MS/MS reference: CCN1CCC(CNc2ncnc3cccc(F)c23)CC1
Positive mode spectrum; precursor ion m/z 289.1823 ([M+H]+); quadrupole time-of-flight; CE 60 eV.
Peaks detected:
  70.065 (6%)
  72.082 (6%)
  82.065 (46%)
  84.081 (20%)
  96.080 (12%)
  97.089 (16%)
  98.097 (30%)
  124.110 (5%)
  126.128 (100%)
  147.036 (27%)
  149.054 (5%)
  164.064 (5%)
CCS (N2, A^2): 163.6
